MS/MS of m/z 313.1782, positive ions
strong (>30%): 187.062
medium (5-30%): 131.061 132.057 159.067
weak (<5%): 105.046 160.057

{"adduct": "[M+H]+", "neutral_mass": "312.1699", "formula": "C16H20N6O", "smiles": "NC1CN(C(=O)Nc2cnn(-c3ccncc3)c2)CC12CCC2", "instrument": "Bruker timsTOF Pro 2", "collision_energy": "40 eV", "ccs": "187.0"}
